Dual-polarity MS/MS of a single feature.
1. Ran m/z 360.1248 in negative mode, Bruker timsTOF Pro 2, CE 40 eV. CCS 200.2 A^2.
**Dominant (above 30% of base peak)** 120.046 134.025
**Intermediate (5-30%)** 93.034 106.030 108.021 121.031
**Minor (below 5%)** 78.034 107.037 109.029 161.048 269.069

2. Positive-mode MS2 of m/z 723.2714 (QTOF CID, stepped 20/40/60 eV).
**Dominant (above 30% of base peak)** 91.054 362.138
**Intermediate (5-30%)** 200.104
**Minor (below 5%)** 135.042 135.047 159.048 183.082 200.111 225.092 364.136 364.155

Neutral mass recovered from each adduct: 361.1321 from 360.1248 as [M-H]-; 361.1321 from 723.2714 as [2M+H]+.
Formula	C22H19NO4
Fragments	from the [2M+H]+ precursor, 362.138 C22H20NO4+; 183.082 C13H11O+; 91.054 C7H7+
Smiles	c1ccc2c(c1)OCC(C(=O)Nc1ccc(OCc3ccccc3)cc1)O2
